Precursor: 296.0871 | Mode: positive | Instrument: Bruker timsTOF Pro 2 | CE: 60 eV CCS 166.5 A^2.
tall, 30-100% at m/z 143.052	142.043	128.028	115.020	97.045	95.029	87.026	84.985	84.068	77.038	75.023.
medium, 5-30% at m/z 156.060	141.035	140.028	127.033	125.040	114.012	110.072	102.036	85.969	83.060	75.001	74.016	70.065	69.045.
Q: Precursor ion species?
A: [M+H]+
Q: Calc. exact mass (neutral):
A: 295.0791
Q: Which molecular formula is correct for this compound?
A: C13H14FN3O2S
Q: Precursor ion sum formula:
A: C13H15FN3O2S+
Q: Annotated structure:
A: CC(C)c1nnc(NC(=O)COc2ccccc2F)s1
